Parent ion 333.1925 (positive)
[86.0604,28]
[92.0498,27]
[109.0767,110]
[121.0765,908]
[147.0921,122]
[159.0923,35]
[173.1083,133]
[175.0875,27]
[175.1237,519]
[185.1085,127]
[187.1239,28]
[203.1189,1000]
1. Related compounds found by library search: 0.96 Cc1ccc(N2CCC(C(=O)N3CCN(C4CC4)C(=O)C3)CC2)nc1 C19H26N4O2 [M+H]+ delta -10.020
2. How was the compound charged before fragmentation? [M+H]+
3. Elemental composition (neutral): C17H24N4O3
4. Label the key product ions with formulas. 203.1189 C12H15N2O+, 185.1085 C12H13N2+, 175.1237 C11H15N2+, 173.1083 C11H13N2+, 159.0923 C10H11N2+, 147.0921 C9H11N2+, 121.0765 C7H9N2+, 109.0767 C6H9N2+
5. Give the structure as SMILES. Cc1ccc(N2CCC(C(=O)N3CCOCC3C(N)=O)CC2)nc1
6. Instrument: Bruker timsTOF Pro 2
7. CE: 40 eV
8. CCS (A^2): 171.2
